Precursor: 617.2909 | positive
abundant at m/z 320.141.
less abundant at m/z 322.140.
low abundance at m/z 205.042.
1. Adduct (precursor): [2M+Na]+
2. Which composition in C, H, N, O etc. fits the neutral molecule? C14H23N3O2S
3. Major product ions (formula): 320.141 C14H23N3NaO2S+
4. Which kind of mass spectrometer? Bruker timsTOF Pro 2
5. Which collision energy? 20/40/60 eV combined
6. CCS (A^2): 254.5
